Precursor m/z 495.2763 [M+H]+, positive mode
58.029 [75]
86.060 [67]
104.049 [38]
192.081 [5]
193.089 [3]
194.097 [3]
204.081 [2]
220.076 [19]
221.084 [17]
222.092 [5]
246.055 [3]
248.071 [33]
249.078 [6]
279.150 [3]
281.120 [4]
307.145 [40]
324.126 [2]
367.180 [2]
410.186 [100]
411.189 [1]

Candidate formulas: C25H39ClF4N2O (+0.6 ppm), C31H34N4O2 (+1.7 ppm), C19H38N6O9 (-2.0 ppm), C19H42F3N4O3PS (+4.6 ppm); 83 CHNOPSFCl formulas within 5 ppm
Identify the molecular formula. C31H34N4O2
Q: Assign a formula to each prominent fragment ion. 410.186 C26H24N3O2+; 248.071 C16H10NO2+; 104.049 C7H6N+; 86.060 C4H8NO+; 58.029 C2H4NO+
functional_groups: amide; tertiary amine; benzene ring; indole; piperidine
Deduced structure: CCN(C)C(=O)c1ccc2c(C(=Nc3ccc(CN4CCCCC4)cc3)c3ccccc3)c(O)[nH]c2c1
Which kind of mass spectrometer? Orbitrap ID-X
CE: stepped or merged NCE 15/20/60
